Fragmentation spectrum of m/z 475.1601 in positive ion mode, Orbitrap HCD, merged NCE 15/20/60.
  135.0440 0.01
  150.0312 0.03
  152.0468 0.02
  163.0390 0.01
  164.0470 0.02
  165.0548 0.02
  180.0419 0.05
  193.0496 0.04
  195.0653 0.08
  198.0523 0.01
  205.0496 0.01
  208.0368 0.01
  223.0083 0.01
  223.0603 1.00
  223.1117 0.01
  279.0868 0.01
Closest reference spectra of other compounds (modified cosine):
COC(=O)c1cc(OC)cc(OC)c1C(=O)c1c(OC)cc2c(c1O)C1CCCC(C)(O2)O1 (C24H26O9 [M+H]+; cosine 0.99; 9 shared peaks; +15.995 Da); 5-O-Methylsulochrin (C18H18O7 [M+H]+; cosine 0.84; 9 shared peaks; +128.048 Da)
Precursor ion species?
[M+H]+
Which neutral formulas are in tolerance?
C14H30ClF3N4O6S (+0.3 ppm), C24H26O10 (+0.5 ppm), C13H30F3N4O7PS (+0.7 ppm), C21H32ClN2O4PS (+4.1 ppm), C27H32Cl2OS (-4.8 ppm); 176 CHNOPSFCl formulas within 5 ppm
Formula:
C24H26O10
Peak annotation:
223.0603 C11H11O5+, 195.0653 C10H11O4+, 180.0419 C9H8O4+
Unsaturation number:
12
Structure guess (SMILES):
COC(=O)c1cc(OC)cc(OC)c1C(=O)c1c(OC)cc2c(c1O)C1CCC(O)C(C)(O2)O1
